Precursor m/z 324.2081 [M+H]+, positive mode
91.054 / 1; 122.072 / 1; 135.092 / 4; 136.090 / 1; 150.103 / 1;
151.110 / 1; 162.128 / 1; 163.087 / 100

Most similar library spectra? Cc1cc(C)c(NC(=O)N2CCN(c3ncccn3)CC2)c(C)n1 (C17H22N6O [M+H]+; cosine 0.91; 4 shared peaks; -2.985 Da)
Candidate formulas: C17H26FN3O2 (-0.3 ppm), C10H26FN9S (-2.4 ppm), C12H27ClFN7 (+2.4 ppm), C20H25N3O (+3.3 ppm), C16H31ClFNO2 (-5.9 ppm); 14 CHNOPSFCl formulas within 10 ppm
MolecularFormula: C20H25N3O
Candidate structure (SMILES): Cc1cc(C)c(NC(=O)N2CCCC2Cc2ccccc2)c(C)n1
MS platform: Bruker timsTOF Pro 2
Collision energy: 40 eV
CCS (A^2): 178.7
